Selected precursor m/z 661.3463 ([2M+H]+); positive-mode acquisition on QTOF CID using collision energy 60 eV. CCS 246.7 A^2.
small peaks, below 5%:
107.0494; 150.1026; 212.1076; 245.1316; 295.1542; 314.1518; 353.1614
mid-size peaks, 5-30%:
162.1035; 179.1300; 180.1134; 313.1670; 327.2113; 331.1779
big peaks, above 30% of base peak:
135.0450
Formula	C17H22N4O3
Smiles	COc1ccc(C(=O)NCC2CC(c3nncn3C)CC2O)cc1
